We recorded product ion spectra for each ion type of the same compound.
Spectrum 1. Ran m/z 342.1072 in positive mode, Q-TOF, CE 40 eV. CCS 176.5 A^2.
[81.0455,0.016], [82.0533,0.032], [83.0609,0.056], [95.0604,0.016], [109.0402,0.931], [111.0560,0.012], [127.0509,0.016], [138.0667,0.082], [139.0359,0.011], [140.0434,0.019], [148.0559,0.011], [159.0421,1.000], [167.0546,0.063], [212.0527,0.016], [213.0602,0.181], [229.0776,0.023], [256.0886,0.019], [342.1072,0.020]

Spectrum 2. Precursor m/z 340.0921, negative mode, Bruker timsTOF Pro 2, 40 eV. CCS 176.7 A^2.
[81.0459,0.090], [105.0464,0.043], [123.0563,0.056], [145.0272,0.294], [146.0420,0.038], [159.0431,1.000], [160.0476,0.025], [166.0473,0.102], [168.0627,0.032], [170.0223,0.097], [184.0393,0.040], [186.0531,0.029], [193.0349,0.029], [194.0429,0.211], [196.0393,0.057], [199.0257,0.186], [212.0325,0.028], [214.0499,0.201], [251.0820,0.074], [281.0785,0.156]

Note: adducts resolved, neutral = 341.0999 from 342.1072 as [M+H]+, 341.0994 from 340.0921 as [M-H]-.
FORMULA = C15H14F3N3O3
FRAGMENTS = from the [M+H]+ precursor, 167.0546 C9H7F2N+, 159.0421 C8H6F3+, 138.0667 C6H8N3O+, 109.0402 C5H5N2O+, 83.0609 C4H7N2+
SMILES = Cn1nccc1C(=O)N(CC(=O)O)Cc1ccc(C(F)(F)F)cc1
NAME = 2-[1-(1-methyl-1H-pyrazol-5-yl)-N-{[4-(trifluoromethyl)phenyl]methyl}formamido]acetic acid
